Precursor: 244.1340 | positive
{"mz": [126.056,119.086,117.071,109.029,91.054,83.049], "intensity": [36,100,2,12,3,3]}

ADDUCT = [M+H]+
CANDIDATE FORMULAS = C6H19FN5O2P (+2.8 ppm), C15H17NO2 (+3.3 ppm), C10H17F4NO (+8.6 ppm); 10 CHNOPSFCl formulas within 10 ppm
FORMULA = C15H17NO2
FRAGMENTS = 126.056 C6H8NO2+; 119.086 C9H11+; 109.029 C6H5O2+
SMILES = Cc1ccccc1C(C)NC(=O)c1ccoc1C
NAME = 2-methyl-N-[1-(2-methylphenyl)ethyl]furan-3-carboxamide
INSTRUMENT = Bruker timsTOF Pro 2
COLLISION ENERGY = 20 eV
CCS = 154.7
